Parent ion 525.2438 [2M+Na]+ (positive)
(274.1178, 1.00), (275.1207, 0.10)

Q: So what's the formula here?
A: C12H17N3O3
Q: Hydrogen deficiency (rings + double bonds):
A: 6
Q: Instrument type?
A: Bruker timsTOF Pro 2
Q: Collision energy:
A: 20/40/60 eV combined
Q: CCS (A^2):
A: 218.6
